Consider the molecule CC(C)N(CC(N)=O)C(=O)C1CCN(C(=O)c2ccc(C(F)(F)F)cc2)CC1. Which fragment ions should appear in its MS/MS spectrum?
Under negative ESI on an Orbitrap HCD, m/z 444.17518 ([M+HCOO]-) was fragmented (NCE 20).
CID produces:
[41.99813:41] "CNO-",
[44.99768:1000],
[115.08752:45] "C5H11N2O-",
[189.07735:123],
[398.16976:915] "C19H23F3N3O3-"
